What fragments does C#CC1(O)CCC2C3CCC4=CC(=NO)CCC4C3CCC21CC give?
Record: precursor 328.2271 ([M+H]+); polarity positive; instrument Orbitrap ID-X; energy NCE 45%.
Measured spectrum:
strong (>30%): 98.0597 [C5H8NO+] 124.0753 [C7H10NO+] 328.2271 [C21H30NO2+]
medium (5-30%): 79.0538 [C6H7+] 81.0695 [C6H9+] 91.0538 [C7H7+] 93.0695 [C7H9+] 105.0695 [C8H9+] 107.0852 [C8H11+] 117.0696 [C9H9+] 119.0852 [C9H11+] 131.0852 [C10H11+] 133.1009 [C10H13+] 143.0852 [C11H11+] 145.1008 [C11H13+] 260.2007 [C17H26NO+]
